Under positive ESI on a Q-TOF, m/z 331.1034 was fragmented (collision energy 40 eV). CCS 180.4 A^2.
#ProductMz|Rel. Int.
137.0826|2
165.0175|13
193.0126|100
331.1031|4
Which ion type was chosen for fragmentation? [M+H]+
Candidate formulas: C16H15FN4OS (+3.2 ppm), C17H16FN2O2P (+8.4 ppm), C10H20FN2O7P (-9.4 ppm); 74 CHNOPSFCl formulas within 10 ppm
Suggest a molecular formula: C16H15FN4OS
PRECURSOR_FORMULA: C16H16FN4OS+
What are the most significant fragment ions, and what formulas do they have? 193.0126 C10H6FOS+, 165.0175 C9H6FS+
Write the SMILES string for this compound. c12cc(F)ccc1sc(C(=O)N1CCn3c(C)nnc3C1)c2C
